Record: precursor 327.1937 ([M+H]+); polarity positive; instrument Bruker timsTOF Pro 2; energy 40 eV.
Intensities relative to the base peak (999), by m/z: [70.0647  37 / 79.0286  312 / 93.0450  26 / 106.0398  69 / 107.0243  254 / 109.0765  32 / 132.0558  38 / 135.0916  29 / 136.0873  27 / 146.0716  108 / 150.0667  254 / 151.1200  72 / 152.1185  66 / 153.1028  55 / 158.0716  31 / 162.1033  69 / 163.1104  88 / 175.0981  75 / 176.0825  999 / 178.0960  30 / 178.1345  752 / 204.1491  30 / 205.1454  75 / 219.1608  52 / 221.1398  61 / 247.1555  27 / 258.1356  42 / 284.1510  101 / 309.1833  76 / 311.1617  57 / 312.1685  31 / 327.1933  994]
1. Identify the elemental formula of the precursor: C17H23N6O+
2. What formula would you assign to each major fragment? 309.1833 C17H21N6+; 284.1510 C15H18N5O+; 178.1345 C10H16N3+; 176.0825 C9H10N3O+; 150.0667 C7H8N3O+; 146.0716 C8H8N3+; 107.0243 C5H3N2O+; 79.0286 C4H3N2+
3. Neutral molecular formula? C17H22N6O
4. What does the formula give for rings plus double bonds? 10
5. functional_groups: amide, aniline nitrogen, piperazine, pyrimidine
6. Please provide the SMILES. C1CN(C(=O)c2cnccn2)CCN1c1cc(C)nc(C(C)C)n1
